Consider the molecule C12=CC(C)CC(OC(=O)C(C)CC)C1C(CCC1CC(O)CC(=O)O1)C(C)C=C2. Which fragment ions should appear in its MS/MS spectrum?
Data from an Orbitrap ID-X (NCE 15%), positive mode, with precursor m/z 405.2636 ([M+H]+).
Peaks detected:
+++, > 30 %: [199.1482 285.1849 243.1744 225.1639 173.1326 267.1742]
++, 5–30 %: [201.1639 303.1956 249.1636 239.1794 143.0703 223.1483]
